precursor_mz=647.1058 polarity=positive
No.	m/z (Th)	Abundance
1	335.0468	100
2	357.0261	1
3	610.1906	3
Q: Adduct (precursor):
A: [2M+Na]+
Q: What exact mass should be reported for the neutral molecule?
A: 312.0580
Q: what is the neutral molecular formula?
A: C13H13FN2O4S
Q: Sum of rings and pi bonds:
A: 8
Q: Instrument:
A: Bruker timsTOF Pro 2
Q: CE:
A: 20 eV
Q: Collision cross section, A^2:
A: 230.8
